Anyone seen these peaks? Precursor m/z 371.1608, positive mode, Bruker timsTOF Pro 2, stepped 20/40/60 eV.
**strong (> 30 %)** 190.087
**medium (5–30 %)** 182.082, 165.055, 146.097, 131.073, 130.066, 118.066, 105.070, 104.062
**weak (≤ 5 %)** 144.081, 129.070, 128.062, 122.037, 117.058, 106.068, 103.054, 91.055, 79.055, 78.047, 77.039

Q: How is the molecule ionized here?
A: [M+H]+
Q: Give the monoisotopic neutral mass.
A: 370.1529
Q: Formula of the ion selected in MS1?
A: C20H23N2O5+
Q: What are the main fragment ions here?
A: 190.087 C11H12NO2+, 182.082 C9H12NO3+, 165.055 C9H9O3+, 146.097 C10H12N+, 104.062 C8H8+
Q: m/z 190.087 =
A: C11H12NO2+
Q: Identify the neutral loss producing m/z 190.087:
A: C9H11NO3
Q: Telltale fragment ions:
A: 77.039 = phenyl
Q: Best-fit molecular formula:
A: C20H22N2O5
Q: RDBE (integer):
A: 11
Q: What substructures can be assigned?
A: amide; methoxy; carbamate; benzene ring
Q: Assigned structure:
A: COc1ccc(OC)c(C(=O)NC(C)c2ccc(N3CCOC3=O)cc2)c1
